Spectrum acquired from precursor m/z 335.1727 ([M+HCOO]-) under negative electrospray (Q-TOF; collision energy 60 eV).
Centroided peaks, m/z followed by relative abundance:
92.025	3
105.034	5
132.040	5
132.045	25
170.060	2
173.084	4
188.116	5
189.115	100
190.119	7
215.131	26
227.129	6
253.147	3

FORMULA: C15H22N4O2
SMILES: OC1CC(Nc2nccn3nc(C(C)(C)C)cc23)CC1O
NAME: (1R,2S)-4-({2-tert-butylpyrazolo[1,5-a]pyrazin-4-yl}amino)cyclopentane-1,2-diol
